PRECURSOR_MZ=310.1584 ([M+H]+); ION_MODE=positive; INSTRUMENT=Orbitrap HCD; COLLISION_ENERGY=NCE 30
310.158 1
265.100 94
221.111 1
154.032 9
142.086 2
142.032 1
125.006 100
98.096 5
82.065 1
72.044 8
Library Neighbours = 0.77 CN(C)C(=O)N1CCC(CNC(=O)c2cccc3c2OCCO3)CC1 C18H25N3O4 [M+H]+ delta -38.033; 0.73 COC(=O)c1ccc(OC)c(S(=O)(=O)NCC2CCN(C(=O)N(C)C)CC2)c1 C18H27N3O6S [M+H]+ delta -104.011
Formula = C15H23N3O2S
Fragments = 265.100 C13H17N2O2S+; 154.032 C7H8NOS+; 125.006 C6H5OS+; 98.096 C6H12N+; 72.044 C3H6NO+
Groups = amide, urea, piperidine, thiophene
Smiles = Cc1csc(C(=O)NCC2CCN(C(=O)N(C)C)CC2)c1
